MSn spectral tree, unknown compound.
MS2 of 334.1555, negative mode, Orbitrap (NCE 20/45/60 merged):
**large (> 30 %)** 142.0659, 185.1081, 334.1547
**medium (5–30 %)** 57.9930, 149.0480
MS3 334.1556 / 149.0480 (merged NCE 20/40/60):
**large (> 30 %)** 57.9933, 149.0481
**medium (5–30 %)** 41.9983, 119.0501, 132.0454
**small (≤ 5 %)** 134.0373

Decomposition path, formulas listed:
C20H20N3O2-, minus C12H13N2 gives C8H7NO2-
ADDUCT	[M-H]-
FORMULA	C20H21N3O2
CLASS	N-alkylindoles
NAME	Tubastatin A
SMILES	CN1CCc2c(c3ccccc3n2Cc2ccc(C(=O)NO)cc2)C1
